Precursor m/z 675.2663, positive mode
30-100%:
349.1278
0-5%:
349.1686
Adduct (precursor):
[2M+Na]+
Neutral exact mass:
326.1379
Molecular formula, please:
C17H18N4O3
Instrument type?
Bruker timsTOF Pro 2
Which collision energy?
20 eV
Collision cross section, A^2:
251.4
